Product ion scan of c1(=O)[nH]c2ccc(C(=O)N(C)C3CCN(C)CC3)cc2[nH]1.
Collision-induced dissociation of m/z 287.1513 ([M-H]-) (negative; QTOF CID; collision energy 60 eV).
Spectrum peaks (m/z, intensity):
132.033, 100 [C7H4N2O-]
133.041, 32 [C7H5N2O-]
146.047, 9
158.036, 3 [C8H4N3O-]
161.035, 2 [C8H5N2O2-]
188.047, 19 [C9H6N3O2-]
190.062, 7 [C9H8N3O2-]
202.066, 2
Ion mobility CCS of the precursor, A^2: 177.3
